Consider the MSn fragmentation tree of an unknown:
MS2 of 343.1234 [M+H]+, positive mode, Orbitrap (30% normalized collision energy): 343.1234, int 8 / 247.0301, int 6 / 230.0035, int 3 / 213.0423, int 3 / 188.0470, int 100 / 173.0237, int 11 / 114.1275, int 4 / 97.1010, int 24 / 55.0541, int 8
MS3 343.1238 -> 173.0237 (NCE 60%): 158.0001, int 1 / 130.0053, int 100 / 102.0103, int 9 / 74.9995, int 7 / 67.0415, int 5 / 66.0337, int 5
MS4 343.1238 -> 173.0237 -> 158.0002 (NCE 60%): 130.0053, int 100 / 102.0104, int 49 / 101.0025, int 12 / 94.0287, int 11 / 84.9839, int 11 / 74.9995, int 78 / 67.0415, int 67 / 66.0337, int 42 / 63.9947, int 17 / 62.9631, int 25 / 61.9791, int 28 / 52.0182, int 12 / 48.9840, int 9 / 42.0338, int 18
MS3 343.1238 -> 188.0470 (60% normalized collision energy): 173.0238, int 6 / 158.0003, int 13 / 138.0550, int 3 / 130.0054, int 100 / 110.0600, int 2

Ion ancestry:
C16H24ClN2O2S+ -(C9H16NS)-> C7H8ClNO2+ -(CH3)-> C6H5ClNO2+
C16H24ClN2O2S+ -(C8H13NS)-> C8H11ClNO2+
formula	C16H23ClN2O2S
smiles	COc1cc(NC(=S)NC2CCCCCC2)c(OC)cc1Cl
